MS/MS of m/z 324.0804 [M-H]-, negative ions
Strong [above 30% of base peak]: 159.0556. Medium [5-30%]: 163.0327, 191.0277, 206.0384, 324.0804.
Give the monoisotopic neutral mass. 325.0885. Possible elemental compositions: C10H18ClFN5O2P (+1.9 ppm), C17H15N3O2S (-2.5 ppm), C15H9F2N7 (-3.3 ppm), C17H12FN3O3 (+4.3 ppm); 37 CHNOPSFCl formulas within 5 ppm. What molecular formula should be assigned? C17H15N3O2S. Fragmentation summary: 206.0384 C9H8N3OS-; 191.0277 C9H7N2OS-; 163.0327 C8H7N2S-. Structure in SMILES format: CSc1ccccc1-c1nnc(NC(=O)Cc2ccccc2)o1. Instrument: Orbitrap ID-X. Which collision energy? NCE 30.
